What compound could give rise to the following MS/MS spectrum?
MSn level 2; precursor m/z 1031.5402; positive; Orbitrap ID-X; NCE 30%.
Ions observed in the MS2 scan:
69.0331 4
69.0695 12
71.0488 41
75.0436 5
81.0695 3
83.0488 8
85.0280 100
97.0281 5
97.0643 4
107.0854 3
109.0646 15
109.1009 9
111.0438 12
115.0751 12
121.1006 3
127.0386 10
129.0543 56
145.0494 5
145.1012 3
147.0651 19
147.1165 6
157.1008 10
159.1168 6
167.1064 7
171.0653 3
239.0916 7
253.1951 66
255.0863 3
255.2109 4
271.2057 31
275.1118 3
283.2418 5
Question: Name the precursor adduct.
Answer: [M+H-H2O]+
Question: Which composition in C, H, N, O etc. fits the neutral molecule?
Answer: C51H84O22
Question: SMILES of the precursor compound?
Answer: CC(CCC1(O)OC2CC3C4CC=C5CC(OC6OC(CO)C(OC7OC(C)C(O)C(O)C7O)C(O)C6OC6OC(C)C(O)C(O)C6O)CCC5(C)C4CCC3(C)C2C1C)COC1OC(CO)C(O)C(O)C1O
